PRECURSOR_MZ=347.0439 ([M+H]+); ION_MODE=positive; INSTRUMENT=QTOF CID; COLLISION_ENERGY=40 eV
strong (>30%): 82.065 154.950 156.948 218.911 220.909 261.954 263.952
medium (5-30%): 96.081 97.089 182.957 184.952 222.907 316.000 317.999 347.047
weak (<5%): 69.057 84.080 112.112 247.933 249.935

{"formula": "C13H19BrN2O2S", "groups": "secondary amine, sulfonamide, benzene ring, piperidine, aryl bromide", "smiles": "CNCC1CCCN(S(=O)(=O)c2ccc(Br)cc2)C1", "name": "{[1-(4-bromobenzenesulfonyl)piperidin-3-yl]methyl}(methyl)amine"}
